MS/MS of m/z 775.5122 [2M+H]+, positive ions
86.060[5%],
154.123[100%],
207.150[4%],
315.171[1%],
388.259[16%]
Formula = C22H33N3O3
Fragments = 388.259 C22H34N3O3+, 207.150 C12H19N2O+, 154.123 C9H16NO+, 86.060 C4H8NO+
Groups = amide, tertiary amine, benzene ring, morpholine
Smiles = Cc1ccc(NC(=O)C2COCCN2CC2CCC2)cc1C(=O)N(C)C(C)C
Instrument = Bruker timsTOF Pro 2
Collision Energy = 60 eV
Ccs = 280.6
